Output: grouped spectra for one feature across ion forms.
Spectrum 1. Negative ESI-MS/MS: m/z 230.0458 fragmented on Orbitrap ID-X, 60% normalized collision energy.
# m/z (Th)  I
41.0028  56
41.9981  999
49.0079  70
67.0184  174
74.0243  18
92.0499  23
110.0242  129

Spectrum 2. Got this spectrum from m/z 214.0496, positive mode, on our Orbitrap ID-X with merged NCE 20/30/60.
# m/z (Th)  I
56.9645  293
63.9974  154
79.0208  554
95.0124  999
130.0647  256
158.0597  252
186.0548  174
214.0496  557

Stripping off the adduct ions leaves 231.0531 from 230.0458 as [M-H]-, 231.0529 from 214.0496 as [M+H-H2O]+.
- Which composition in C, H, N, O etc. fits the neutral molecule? C12H9NO4
- Fragmentation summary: from the [M+H-H2O]+ precursor, 186.0548 C11H8NO2+, 158.0597 C10H8NO+, 95.0124 C5H3O2+
- Which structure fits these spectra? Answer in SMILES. O=C(O)c1cccc(NC(=O)c2ccco2)c1
- Which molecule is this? 3-(furan-2-amido)benzoic acid
